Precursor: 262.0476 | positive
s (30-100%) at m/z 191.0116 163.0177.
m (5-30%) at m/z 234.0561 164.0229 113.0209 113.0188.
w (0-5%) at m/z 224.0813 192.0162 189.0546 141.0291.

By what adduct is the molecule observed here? [M+H-NH3]+. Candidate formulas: C11H10F4N2O2 (-3.5 ppm), C17H8F2N2 (+4.7 ppm), C8H12ClFN6O2 (-9.2 ppm); 41 CHNOPSFCl formulas within 10 ppm. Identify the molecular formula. C11H10F4N2O2. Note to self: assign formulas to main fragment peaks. 191.0116 C8H3F4O+, 163.0177 C7H3F4+. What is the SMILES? CC(NC(=O)c1cc(F)cc(C(F)(F)F)c1)C(N)=O. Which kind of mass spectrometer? Bruker timsTOF Pro 2. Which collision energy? stepped 20/40/60 eV. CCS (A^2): 151.9.
